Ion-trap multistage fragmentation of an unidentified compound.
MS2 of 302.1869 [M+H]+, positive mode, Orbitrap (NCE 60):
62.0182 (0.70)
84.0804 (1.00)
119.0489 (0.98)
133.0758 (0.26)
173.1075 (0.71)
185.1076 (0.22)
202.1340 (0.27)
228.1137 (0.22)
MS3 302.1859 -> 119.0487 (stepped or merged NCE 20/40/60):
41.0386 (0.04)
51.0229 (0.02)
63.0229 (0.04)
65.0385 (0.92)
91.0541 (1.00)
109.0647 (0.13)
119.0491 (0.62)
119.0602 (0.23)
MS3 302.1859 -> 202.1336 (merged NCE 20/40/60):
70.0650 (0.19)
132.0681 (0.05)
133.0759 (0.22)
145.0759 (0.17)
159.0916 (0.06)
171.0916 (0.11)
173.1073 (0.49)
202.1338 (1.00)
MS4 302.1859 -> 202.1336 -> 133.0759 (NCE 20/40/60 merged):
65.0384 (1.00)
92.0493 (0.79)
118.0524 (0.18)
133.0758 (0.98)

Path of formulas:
C17H24N3O2+ -(C9H17N3O)-> C8H7O+
C17H24N3O2+ -(C5H8O2)-> C12H16N3+ -(C4H7N)-> C8H9N2+
FORMULA: C17H23N3O2
CLASS: Toluenes
SMILES: C1CCN(CC(=O)N2CCN(C(=O)c3ccc(C)cc3)C2)C1
